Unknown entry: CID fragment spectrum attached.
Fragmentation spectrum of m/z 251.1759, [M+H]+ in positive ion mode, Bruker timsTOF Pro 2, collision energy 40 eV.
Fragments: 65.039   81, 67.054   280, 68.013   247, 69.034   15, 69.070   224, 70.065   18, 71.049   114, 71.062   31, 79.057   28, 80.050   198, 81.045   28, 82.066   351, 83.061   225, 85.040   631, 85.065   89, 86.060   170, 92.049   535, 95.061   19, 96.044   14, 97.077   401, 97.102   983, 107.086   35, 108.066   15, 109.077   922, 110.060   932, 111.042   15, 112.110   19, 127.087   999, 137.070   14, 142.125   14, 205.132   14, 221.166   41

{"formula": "C14H22N2O2", "name": "5-cycloheptyl-3-[(oxolan-2-yl)methyl]-1,2,4-oxadiazole", "smiles": "C1CCCC(c2nc(CC3CCCO3)no2)CC1"}
